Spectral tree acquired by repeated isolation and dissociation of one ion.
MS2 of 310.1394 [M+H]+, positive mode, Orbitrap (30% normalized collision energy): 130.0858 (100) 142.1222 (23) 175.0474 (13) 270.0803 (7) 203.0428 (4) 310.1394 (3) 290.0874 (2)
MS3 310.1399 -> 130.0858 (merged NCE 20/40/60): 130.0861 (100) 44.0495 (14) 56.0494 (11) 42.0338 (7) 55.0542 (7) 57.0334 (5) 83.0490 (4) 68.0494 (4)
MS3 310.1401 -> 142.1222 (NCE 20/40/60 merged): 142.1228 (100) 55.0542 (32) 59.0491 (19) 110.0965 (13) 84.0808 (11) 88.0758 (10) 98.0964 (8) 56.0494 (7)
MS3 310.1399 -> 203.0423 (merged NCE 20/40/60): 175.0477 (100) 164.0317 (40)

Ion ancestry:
C14H20N3O5+ -(C8H8N2O3)-> C6H12NO2+
Empirical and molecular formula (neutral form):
C14H19N3O5
Elucidated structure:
C(CC(=O)Nc1ccccc1[N+](=O)[O-])N1CC(O)CC1CO
